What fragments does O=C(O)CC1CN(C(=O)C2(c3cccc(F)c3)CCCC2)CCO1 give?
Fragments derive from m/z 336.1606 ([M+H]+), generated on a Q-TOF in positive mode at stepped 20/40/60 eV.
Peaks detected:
m/z 83.029/28 109.045/802 128.071/61 146.082/92 163.092/999 336.160/87
